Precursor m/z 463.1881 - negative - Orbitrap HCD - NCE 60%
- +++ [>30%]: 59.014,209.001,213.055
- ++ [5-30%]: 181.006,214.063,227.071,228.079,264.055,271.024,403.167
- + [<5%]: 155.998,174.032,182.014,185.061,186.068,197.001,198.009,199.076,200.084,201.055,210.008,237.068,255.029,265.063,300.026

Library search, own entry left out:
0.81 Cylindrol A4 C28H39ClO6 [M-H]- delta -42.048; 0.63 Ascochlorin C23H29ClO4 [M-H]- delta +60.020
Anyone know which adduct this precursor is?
[M-H]-
What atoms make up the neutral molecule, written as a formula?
C25H33ClO6
Note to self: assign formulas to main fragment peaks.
403.167 C23H28ClO4-, 264.055 C14H13ClO3-, 228.079 C14H12O3-, 227.071 C14H11O3-, 214.063 C13H10O3-, 213.055 C13H9O3-, 181.006 C9H6ClO2-, 59.014 C2H3O2-
What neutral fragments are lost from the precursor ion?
C2H4O2 (acetic acid) to 403.167
Diagnostic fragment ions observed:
59.014 = acetate or sugar cross-ring ion
Assign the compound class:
Carbonyl compounds
Molecular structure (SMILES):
CC(=O)OC(CC1(C)C(C)CCC(=O)C1C)C(C)=CCc1c(O)c(Cl)c(C)c(C=O)c1O
